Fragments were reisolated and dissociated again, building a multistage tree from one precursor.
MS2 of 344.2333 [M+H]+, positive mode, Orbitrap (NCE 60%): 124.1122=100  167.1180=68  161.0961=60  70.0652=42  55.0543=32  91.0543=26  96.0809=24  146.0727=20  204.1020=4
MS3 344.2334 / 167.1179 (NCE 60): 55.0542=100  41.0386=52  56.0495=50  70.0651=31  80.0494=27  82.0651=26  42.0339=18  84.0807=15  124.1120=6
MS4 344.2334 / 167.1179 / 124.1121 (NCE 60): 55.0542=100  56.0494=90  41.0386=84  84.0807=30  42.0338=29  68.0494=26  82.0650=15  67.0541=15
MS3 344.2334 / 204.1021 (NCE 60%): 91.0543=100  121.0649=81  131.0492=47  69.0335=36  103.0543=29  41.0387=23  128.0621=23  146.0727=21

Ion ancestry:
C20H30N3O2+, minus C11H15NO gives C9H15N2O+, minus CHNO gives C8H14N+
C20H30N3O2+, minus C8H16N2 gives C12H14NO2+
formula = C20H29N3O2
smiles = COc1ccc(C2CCN(C(=O)NC3CCN(C4CC4)CC3)C2)cc1
